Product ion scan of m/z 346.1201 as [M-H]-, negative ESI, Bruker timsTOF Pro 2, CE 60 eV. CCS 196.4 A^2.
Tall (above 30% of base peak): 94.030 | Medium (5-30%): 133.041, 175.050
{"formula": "C20H17N3O3", "fragments": "175.050 C9H7N2O2-; 133.041 C7H5N2O-; 94.030 C5H4NO-", "groups": "amide, benzene ring, pyridine", "smiles": "c1ccc(C(=O)Nc2cccc(NC(C)=O)c2)cc1Oc1ccncc1"}
